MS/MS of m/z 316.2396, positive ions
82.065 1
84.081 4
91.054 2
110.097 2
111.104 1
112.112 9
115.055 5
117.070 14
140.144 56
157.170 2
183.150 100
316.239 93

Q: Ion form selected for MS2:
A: [M+H]+
Q: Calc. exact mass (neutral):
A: 315.2311
Q: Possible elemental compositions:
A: C18H34ClNO (-1.8 ppm), C19H29N3O (+4.0 ppm), C14H29F4N3 (+8.1 ppm); 8 CHNOPSFCl formulas within 10 ppm
Q: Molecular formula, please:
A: C19H29N3O
Q: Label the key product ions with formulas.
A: 183.150 C10H19N2O+, 140.144 C9H18N+, 117.070 C9H9+
Q: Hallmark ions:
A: 84.081 = tetrahydropyridinium (piperidine type)
Q: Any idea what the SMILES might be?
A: CCN1CCC(CCNC(=O)NC2Cc3ccccc3C2)CC1
Q: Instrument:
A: Bruker timsTOF Pro 2
Q: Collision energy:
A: stepped 20/40/60 eV
Q: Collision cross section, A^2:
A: 179.4
